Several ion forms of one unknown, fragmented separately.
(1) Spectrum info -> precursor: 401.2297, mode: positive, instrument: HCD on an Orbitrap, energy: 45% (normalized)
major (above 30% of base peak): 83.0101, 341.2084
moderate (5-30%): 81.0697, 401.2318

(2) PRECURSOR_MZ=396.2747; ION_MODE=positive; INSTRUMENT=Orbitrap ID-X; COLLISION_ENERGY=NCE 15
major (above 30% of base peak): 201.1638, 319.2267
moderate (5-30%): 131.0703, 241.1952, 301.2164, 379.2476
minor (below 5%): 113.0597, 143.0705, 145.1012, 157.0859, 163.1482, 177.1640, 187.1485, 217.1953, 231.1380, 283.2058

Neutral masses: 378.2405 from 401.2297 as [M+Na]+; 378.2409 from 396.2747 as [M+NH4]+.
Write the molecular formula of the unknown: C22H34O5. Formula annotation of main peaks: from the [M+Na]+ precursor, 341.2084 C20H30NaO3+; 83.0101 C2H4NaO2+; 81.0697 C6H9+. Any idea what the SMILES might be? C1CC(C)(C)C2CC=C(COC(C)=O)C3(CCC(C)(CC(=O)O)O3)C2(C)C1. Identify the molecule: 17-Acetoxygrindelic acid.
